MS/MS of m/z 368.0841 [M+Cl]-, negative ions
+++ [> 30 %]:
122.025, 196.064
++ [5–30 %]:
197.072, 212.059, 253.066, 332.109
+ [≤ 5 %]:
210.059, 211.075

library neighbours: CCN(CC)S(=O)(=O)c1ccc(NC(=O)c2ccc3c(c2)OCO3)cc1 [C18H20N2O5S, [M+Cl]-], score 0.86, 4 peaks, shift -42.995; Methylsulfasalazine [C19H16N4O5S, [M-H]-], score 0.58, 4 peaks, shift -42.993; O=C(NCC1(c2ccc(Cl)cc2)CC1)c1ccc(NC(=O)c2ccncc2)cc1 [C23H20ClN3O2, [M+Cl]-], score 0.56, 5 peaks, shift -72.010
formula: C16H19N3O3S
smiles: CC(C)(C)NS(=O)(=O)c1ccc(NC(=O)c2ccncc2)cc1
name: N-[4-(tert-butylsulfamoyl)phenyl]pyridine-4-carboxamide
instrument: Orbitrap ID-X
collision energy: NCE 60%
